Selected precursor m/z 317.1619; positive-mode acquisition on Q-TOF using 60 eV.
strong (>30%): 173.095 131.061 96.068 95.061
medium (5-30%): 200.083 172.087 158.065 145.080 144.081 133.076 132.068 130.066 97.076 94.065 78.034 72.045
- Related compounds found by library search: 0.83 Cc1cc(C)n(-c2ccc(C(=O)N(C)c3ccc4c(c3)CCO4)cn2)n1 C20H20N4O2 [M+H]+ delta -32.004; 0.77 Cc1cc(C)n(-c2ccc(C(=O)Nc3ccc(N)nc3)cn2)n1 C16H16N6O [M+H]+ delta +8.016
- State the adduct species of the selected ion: [M+H]+
- Uncharged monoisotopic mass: 316.1535
- Formulas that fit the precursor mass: C16H20N4O3 (+3.4 ppm), C16H28O2S2 (+4.9 ppm), C12H24F3N2O2P (+5.9 ppm), C13H24N4O3S (-7.2 ppm), C16H23ClF2N2 (+9.0 ppm); 35 CHNOPSFCl formulas within 10 ppm
- Which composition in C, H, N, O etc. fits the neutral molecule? C16H20N4O3
- SMILES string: CCOC(=O)CN(C)C(=O)c1ccc(-n2nc(C)cc2C)nc1
